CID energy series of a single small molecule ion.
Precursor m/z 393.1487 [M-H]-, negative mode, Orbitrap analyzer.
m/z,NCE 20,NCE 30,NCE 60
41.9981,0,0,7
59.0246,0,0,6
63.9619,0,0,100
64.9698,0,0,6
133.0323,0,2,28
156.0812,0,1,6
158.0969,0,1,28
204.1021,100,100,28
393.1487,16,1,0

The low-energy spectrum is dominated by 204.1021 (C12H14NO2-), the high-energy spectrum by 63.9619 (O2S-).
Peak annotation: 204.1021 C12H14NO2-; 158.0969 C11H12N-; 133.0323 C5H9O2S-; 63.9619 O2S-. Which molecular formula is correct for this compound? C19H26N2O5S. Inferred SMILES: O=C(O)c1ccccc1C1CCN(C(=O)NCC2CCCCS2(=O)=O)CC1.
